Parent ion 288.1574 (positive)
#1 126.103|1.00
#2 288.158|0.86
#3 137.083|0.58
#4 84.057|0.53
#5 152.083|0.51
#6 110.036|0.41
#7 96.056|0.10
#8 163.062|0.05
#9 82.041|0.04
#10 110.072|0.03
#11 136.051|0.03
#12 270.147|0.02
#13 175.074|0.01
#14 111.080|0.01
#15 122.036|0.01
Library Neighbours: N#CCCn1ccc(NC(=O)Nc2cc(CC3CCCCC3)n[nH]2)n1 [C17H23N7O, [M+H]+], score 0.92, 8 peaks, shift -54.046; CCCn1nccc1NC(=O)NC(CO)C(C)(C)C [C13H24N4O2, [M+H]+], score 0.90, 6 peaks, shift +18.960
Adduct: [M+H]+
Neutral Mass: 287.1495
Formula: C13H17N7O
Fragments: 137.083 C6H9N4+, 126.103 C6H12N3+, 84.057 C3H6N3+
Rdbe: 9
Smiles: CC(C)c1cc(NC(=O)Nc2ccn(CCC#N)n2)[nH]n1
Instrument: Bruker timsTOF Pro 2
Collision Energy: 20/40/60 eV combined
Ccs: 167.2
